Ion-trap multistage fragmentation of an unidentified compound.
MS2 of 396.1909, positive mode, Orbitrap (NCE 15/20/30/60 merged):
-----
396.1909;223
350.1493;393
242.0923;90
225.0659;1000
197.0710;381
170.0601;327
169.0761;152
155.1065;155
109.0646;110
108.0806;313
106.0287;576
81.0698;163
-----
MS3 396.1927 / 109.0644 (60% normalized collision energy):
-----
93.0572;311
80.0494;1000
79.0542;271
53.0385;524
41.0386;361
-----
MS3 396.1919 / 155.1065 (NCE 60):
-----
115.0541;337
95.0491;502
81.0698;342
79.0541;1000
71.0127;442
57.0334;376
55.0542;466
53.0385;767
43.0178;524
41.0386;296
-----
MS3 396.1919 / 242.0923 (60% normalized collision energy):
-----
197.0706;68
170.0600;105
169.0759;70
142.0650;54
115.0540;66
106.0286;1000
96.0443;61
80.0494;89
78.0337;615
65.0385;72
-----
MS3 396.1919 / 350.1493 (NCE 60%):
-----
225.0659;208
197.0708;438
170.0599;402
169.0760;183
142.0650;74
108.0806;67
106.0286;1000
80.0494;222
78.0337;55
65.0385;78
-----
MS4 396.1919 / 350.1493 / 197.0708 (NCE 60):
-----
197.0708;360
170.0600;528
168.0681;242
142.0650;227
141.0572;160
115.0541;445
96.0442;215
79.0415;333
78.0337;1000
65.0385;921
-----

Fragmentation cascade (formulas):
C22H26N3O4+, minus C15H17N3O3 gives C7H9O+
C22H26N3O4+, minus C13H11N3O2 gives C9H15O2+
C22H26N3O4+, minus C9H14O2 gives C13H12N3O2+
C22H26N3O4+, minus C2H6O gives C20H20N3O3+, minus C8H11NO2 gives C12H9N2O+
- Note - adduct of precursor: [M+H]+
- Formula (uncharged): C22H25N3O4
- Deduced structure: c1ncccc1C(=O)Nc1cccc(C(=O)NC2CC(OCC)C23CCCO3)c1
